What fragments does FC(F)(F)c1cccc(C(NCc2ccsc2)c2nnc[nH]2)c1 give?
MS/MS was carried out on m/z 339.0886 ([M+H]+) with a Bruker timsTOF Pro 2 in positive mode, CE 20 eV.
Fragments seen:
{226.0592 | 999 = C10H7F3N3+ / 97.0108 | 411 = C5H5S+ / 339.0886 | 84 = C15H14F3N4S+ / 114.0376 | 61 = C5H8NS+ / 322.0615 | 56 = C15H11F3N3S+ / 99.0067 | 22}
Collision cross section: 175.4
